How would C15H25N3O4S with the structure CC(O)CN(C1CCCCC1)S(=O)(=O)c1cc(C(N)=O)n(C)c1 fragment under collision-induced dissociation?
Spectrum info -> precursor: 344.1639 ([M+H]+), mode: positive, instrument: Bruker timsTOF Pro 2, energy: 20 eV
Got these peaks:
82.0653 [3] <C5H8N+> / 125.0717 [45] <C6H9N2O+> / 139.0509 [2] / 187.0177 [100] / 189.0133 [6] / 227.0487 [13] <C9H11N2O3S+> / 244.0747 [49] <C9H14N3O3S+> / 245.0599 [11] <C9H13N2O4S+> / 246.0712 [3] / 262.0867 [56] <C9H16N3O4S+>
CCS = 177.9
